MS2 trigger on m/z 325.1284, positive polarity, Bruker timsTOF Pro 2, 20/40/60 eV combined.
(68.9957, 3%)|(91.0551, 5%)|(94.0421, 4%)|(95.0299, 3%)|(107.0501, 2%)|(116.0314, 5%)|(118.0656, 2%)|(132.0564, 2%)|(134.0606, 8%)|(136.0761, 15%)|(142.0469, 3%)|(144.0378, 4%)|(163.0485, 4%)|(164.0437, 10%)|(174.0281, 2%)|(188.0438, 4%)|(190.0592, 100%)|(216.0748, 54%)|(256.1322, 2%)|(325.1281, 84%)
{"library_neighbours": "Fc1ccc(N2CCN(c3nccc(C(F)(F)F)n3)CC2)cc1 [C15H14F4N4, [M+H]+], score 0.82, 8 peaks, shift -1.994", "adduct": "[M+H]+", "formula": "C15H15F3N4O", "precursor_ion": "C15H16F3N4O+", "fragments": "216.0748 C9H9F3N3+; 190.0592 C7H7F3N3+; 136.0761 C8H10NO+", "smiles": "n1nc(C(F)(F)F)ccc1N1CCN(c2cccc(O)c2)CC1"}
